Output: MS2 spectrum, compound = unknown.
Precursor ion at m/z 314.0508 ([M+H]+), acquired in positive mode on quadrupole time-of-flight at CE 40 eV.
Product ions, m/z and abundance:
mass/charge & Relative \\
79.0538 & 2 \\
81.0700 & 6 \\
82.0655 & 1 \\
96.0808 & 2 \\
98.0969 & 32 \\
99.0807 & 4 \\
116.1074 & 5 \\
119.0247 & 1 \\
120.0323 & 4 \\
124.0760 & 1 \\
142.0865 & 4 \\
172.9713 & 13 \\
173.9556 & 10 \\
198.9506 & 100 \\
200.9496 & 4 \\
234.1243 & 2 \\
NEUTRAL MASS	313.0426
PRECURSOR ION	C12H17BrN3O2+
FRAGMENTS	198.9506 C6H4BrN2O+, 172.9713 C5H6BrN2+, 142.0865 C7H12NO2+, 120.0323 C6H4N2O+, 116.1074 C6H14NO+, 99.0807 C6H11O+, 98.0969 C6H12N+, 81.0700 C6H9+
FORMULA	C12H16BrN3O2
RDBE	6
GROUPS	alcohol; urea; pyridine; pyrrolidine; aryl bromide
SMILES	CC(O)C1CCN(C(=O)Nc2ccncc2Br)C1
